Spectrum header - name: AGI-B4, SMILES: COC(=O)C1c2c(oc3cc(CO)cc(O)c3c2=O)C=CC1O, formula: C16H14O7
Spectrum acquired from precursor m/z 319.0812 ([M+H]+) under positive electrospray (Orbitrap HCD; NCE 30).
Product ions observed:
**> 30 %** 259.0600 [C14H11O5+]
**5–30 %** 151.0754
**≤ 5 %** 257.0808 [C15H13O4+]
